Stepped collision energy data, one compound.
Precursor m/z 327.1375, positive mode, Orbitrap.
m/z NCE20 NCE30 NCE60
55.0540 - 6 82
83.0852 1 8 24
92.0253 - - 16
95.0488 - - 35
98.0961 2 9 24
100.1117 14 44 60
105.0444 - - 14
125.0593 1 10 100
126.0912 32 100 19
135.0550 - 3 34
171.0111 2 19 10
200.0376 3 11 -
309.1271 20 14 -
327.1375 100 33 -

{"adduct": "[M+H]+", "fragments": "309.1271 C15H21N2O3S+; 200.0376 C8H10NO3S+; 171.0111 C7H7O3S+; 126.0912 C7H12NO+; 100.1117 C6H14N+; 98.0961 C6H12N+; 95.0488 C6H7O+; 92.0253 C6H4O+", "formula": "C15H22N2O4S", "smiles": "COc1cccc(S(=O)(=O)NCC(=O)N2CCCCCC2)c1"}
